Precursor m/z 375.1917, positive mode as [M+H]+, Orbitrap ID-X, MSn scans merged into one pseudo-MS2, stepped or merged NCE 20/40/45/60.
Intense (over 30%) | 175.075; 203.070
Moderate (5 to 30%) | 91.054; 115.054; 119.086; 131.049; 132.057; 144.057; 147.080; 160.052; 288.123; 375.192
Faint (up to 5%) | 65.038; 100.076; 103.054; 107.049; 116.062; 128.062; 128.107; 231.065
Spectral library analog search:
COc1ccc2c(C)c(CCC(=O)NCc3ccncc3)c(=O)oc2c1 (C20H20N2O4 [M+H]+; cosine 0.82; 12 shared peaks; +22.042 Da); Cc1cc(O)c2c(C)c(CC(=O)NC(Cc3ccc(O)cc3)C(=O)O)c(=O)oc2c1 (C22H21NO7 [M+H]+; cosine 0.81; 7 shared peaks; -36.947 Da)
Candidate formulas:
C19H32FO2PS (-0.1 ppm), C20H32ClFOS (-0.6 ppm), C20H26N2O5 (+0.7 ppm); 37 CHNOPSFCl formulas within 5 ppm
Formula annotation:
C20H26N2O5
Which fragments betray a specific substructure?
100.076 = methylene-morpholinium
Structure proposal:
Cc1c(CC(=O)NCCCN2CCOCC2)c(=O)oc2c(C)c(O)ccc12
